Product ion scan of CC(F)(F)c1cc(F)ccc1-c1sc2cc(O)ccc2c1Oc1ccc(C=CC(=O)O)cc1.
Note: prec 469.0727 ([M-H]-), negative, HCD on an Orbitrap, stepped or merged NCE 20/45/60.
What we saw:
[119.0499,9] C8H7O-|[150.9855,13]|[265.0117,8]|[282.0143,7]|[283.0222,52]|[285.0176,25] C19H6FS-|[323.0343,8]|[365.0623,5]|[385.0680,8]|[405.0744,6]|[425.0805,4] C24H16F3O2S-|[469.0705,100] C25H16F3O4S-
